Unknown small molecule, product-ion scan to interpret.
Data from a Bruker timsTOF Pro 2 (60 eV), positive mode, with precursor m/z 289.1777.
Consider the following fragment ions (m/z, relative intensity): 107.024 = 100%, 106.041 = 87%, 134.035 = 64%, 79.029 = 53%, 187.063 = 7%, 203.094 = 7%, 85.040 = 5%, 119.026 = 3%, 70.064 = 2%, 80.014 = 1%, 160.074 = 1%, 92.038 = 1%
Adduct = [M+H]+
Neutral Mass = 288.1699
Diagnostic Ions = 70.064 = pyrrolinium (proline/pyrrolidine immonium)
Formula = C14H20N6O
Smiles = CC(C)c1nnc2ccc(NC(=O)N3CCC(N)C3)cn12
